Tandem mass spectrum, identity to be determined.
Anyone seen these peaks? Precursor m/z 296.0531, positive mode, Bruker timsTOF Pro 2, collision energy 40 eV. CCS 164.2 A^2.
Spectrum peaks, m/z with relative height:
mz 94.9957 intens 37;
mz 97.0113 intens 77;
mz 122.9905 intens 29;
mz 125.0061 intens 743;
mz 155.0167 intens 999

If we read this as [M+H]+, the neutral should be 296.0531 - 1.0073 = 295.0458 Da.
There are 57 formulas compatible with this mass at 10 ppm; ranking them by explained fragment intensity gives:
C10H14ClNO7 -0.2 ppm, 100%
C9H14NO8P +0.4 ppm, 100%
C14H8F3NO3 +0.7 ppm, 100%
C12H13N3O2S2 +3.1 ppm, 100%
C11H9N3O7 +6.0 ppm, 100%
Same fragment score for C12H13N3O2S2 and C11H9N3O7; reported formula C12H13N3O2S2 (error +3.1 ppm, RDBE 8).
Fragments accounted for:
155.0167 C7H7O2S+, loss of C5H7N3S
125.0061 C6H5OS+, loss of C6H9N3OS
97.0113 C5H5S+, loss of C7H9N3O2S
94.9957 C5H3S+, loss of C7H11N3O2S
Fragment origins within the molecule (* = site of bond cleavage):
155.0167 *Cc1cc(C(=O)OC)cs1
125.0061 *Cc1cc(C(*)=O)cs1
97.0113 *Cc1cc(*)cs1
94.9957 *Cc1cc(*)cs1
Annotation: COC(=O)c1csc(CSc2nnc(C3CC3)[nH]2)c1, C12H13N3O2S2
